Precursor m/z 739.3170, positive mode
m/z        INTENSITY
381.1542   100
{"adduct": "[2M+Na]+", "formula": "C18H22N4O4", "instrument": "Bruker timsTOF Pro 2", "collision_energy": "20/40/60 eV combined", "ccs": "276.1"}
